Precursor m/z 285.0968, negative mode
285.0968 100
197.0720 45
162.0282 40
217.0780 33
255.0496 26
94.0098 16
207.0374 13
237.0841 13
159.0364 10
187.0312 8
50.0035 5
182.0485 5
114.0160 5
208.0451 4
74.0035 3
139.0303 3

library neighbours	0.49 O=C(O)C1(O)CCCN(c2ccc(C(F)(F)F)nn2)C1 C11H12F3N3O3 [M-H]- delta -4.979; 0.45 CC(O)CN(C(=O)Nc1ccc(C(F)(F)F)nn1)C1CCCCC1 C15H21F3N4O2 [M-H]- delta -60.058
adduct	[M-H]-
candidate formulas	C12H13F3N4O (-0.2 ppm), C10H10N10O (+0.6 ppm), C10H18N6S2 (+2.2 ppm), C9H20ClFN4OS (+3.6 ppm), C9H23ClN4S2 (-4.2 ppm); 18 CHNOPSFCl formulas within 5 ppm
formula	C12H13F3N4O
groups	lactam, trifluoromethyl
smiles	CCC(C)C1=NN(c2ccc(C(F)(F)F)nn2)C(=O)C1
instrument	Orbitrap ID-X, MSn scans merged into one pseudo-MS2
collision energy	stepped or merged NCE 20/40/45/60
